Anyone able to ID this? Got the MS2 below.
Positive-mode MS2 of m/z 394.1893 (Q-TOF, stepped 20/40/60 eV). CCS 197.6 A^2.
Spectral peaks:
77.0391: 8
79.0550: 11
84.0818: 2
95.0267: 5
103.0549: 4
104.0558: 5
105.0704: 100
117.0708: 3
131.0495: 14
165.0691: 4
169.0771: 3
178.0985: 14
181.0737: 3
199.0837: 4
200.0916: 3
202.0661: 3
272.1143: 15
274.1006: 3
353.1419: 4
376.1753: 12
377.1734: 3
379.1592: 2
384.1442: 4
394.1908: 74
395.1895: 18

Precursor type [M+H]+; M(neutral) = 394.1893 - 1.0073 = 393.1820 Da.
Mass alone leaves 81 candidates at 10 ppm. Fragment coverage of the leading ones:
C19H28N3O4P +0.7 ppm, 79%
C12H28N9O2PS -1.0 ppm, 79%
C18H24FN5O4 +2.0 ppm, 79%
C12H25FN9O3P +4.6 ppm, 83%
C21H23N5O3 +4.9 ppm, 82%
Parsimony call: C21H23N5O3 (+4.9 ppm, RDBE 13) beats C12H25FN9O3P, which covers the fragments equally but needs more heteroatom kinds.
Breaking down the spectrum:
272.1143 C13H14N5O2+, loss of C8H10O
178.0985 C9H12N3O+, loss of C12H12N2O2
105.0704 C8H9+, loss of C13H15N5O3
79.0550 C6H7+, loss of C15H17N5O3
77.0391 C6H5+, loss of C15H19N5O3; phenyl
Which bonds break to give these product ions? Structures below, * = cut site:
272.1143 *C(=O)c1cnn(C2CCN(C(=O)c3ccnn3*)CC2)c1
105.0704 *CCc1ccccc1
79.0550 *c1ccccc1
77.0391 *c1ccccc1
Structure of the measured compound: 1-{1-[1-(2-phenylethyl)-1H-pyrazole-5-carbonyl]piperidin-4-yl}-1H-pyrazole-4-carboxylic acid, C21H23N5O3, O=C(O)c1cnn(C2CCN(C(=O)c3ccnn3CCc3ccccc3)CC2)c1.
